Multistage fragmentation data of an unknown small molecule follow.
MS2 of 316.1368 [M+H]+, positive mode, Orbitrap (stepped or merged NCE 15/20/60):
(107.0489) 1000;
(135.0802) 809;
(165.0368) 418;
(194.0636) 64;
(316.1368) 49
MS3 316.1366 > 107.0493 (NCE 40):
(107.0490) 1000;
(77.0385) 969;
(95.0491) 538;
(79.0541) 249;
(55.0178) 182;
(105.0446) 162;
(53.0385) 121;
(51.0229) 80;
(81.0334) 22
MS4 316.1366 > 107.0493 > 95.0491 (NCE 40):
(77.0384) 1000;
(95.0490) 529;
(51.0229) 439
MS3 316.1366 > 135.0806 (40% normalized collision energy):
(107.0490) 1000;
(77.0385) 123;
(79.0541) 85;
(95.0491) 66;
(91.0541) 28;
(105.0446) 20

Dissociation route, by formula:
C18H22NO2S+ -(C11H15NOS)-> C7H7O+ -(C)-> C6H7O+
C18H22NO2S+ -(C9H11NOS)-> C9H11O+
{"formula": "C18H21NO2S", "smiles": "CCOc1ccc(CNC(=O)c2cc3c(s2)CCCC3)cc1"}
